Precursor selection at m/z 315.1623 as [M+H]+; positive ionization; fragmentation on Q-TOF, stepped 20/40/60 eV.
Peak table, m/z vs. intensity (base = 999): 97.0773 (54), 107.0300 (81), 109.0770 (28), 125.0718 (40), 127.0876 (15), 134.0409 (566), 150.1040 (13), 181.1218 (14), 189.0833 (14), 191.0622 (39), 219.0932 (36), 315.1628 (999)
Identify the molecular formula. C17H19FN4O
Enter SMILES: n1c(C)c(C2OCCC2NCc2cccc(C#N)c2F)cn1C
